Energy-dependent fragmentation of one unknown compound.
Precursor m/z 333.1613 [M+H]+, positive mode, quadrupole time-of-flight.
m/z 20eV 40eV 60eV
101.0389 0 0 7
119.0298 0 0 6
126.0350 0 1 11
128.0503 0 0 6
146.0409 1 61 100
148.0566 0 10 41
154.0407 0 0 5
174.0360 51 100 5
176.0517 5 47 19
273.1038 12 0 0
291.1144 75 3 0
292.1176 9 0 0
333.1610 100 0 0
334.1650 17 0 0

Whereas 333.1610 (C18H22FN2O3+) is the most intense fragment under gentle conditions, 146.0409 (C9H5FN+) prevails under harsh ones.
1. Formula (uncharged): C18H21FN2O3
2. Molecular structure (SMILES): CC(C)OCC1CN(C(=O)c2cnc3ccc(F)cc3c2)CCO1
